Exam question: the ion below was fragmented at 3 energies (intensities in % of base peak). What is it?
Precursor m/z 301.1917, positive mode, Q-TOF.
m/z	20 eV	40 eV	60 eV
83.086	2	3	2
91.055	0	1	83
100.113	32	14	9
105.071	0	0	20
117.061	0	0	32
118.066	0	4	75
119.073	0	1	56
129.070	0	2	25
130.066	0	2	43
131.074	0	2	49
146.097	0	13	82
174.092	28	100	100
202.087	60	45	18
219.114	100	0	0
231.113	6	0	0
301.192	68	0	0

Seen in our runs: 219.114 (C12H15N2O2+) tops the low-energy scan, 174.092 (C11H12NO+) tops the high-energy scan.
adduct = [M+H-CH3OH]+
fragments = 219.114 C12H15N2O2+; 202.087 C12H12NO2+; 174.092 C11H12NO+; 146.097 C10H12N+; 131.074 C9H9N+; 130.066 C9H8N+; 129.070 C10H9+; 119.073 C8H9N+
formula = C19H28N2O3
smiles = CCC(CC)(CNC(=O)Cc1cccc(N2CCCC2=O)c1)OC
